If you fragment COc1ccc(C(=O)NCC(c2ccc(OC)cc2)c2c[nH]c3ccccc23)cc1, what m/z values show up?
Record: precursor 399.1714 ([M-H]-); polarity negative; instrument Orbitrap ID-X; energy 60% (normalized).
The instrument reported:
  220.0760 <100> = C15H10NO-
  41.9980 <49> = CNO-
  150.0553 <6> = C8H8NO2-
  116.0499 <4> = C8H6N-
  158.0603 <4> = C10H8NO-
